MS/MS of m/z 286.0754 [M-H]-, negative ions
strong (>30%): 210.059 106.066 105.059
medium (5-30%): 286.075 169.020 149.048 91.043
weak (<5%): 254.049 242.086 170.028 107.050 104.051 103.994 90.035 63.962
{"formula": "C12H17NO5S", "smiles": "COC(C)CS(=O)(=O)Nc1ccc(C(=O)O)c(C)c1", "instrument": "Orbitrap ID-X, MSn scans merged into one pseudo-MS2", "collision_energy": "NCE 20/30/40/45/60 merged"}
